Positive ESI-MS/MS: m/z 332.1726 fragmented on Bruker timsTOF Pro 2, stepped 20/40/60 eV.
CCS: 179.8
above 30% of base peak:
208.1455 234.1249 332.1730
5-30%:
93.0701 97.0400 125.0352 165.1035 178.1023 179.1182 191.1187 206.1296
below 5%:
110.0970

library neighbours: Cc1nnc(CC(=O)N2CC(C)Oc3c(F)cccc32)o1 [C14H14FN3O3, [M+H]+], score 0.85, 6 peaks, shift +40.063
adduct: [M+H]+
neutral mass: 331.1644
formula: C16H21N5O3
rdbe: 9
smiles: CCc1nnc(C23CCCC2CN(C(=O)c2c[nH]c(=O)n2C)C3)o1
